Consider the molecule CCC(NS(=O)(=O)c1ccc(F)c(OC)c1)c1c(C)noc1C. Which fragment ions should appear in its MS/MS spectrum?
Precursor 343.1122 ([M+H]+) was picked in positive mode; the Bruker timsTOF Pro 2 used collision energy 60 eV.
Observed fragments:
75.023 21
77.039 77
80.050 100
81.057 57
94.066 48
95.030 89
96.081 87
107.061 47
110.016 48
125.040 36
125.072 30
